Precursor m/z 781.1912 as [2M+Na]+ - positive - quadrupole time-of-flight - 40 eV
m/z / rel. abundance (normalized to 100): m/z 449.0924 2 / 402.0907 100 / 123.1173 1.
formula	C17H18FN3O4S
groups	sulfonamide, benzene ring, pyridine, aryl fluoride
smiles	CCN(CC)S(=O)(=O)c1ccc(=O)n(Cc2nc3cc(F)ccc3o2)c1
